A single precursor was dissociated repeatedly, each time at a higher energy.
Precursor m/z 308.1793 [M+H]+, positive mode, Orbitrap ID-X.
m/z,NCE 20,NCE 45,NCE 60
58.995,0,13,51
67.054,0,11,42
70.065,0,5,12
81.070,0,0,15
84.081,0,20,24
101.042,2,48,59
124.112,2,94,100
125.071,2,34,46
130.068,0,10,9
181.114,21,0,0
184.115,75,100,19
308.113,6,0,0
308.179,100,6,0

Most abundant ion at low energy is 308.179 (C16H26N3OS+); at high energy it is 124.112 (C8H14N+).
{"formula": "C16H25N3OS", "smiles": "C1CSCCC1N1CCC(Oc2ncc(CC)cn2)CC1"}
